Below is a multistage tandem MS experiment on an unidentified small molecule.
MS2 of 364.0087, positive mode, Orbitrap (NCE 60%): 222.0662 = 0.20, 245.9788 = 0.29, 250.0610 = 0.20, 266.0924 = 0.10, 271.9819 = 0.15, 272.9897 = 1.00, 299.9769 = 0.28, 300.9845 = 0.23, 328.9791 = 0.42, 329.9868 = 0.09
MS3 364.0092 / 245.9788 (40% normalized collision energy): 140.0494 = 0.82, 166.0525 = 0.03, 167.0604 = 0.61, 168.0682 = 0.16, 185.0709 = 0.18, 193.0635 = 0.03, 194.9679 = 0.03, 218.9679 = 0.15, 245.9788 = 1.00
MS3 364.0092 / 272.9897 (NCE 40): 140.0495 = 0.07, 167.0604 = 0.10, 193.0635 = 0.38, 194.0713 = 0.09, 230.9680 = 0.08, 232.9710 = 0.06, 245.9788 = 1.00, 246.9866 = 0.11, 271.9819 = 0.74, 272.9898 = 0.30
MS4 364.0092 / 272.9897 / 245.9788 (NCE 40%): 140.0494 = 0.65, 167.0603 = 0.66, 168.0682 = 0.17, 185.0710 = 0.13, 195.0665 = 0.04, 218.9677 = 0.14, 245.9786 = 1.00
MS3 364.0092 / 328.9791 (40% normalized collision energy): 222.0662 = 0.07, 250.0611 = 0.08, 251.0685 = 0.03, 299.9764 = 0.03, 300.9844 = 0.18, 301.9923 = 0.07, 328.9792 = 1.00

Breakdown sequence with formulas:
C15H12BrFN3O2+, minus CH4F gives C14H8BrN3O2+
1. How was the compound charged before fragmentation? [M+H]+
2. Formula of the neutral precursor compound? C15H11BrFN3O2
3. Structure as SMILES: COc1cc2c(Nc3ccc(Br)cc3F)ncnc2cc1O
